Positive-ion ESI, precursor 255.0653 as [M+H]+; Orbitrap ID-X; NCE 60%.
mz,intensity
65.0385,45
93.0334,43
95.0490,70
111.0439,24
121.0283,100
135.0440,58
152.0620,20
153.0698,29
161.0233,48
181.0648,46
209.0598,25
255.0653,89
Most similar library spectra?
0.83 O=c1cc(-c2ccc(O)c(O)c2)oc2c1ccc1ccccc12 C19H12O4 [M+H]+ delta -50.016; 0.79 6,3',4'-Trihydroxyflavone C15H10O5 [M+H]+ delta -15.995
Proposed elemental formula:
C15H10O4
Fragmentation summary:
209.0598 C14H9O2+; 111.0439 C6H7O2+; 95.0490 C6H7O+; 93.0334 C6H5O+; 65.0385 C5H5+
Molecule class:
Phenylpropanoids and polyketides / Flavonoids
SMILES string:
c1(-c2ccc(O)c(O)c2)cc(=O)c2ccccc2o1
Compound:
3',4'-Dihydroxyflavone
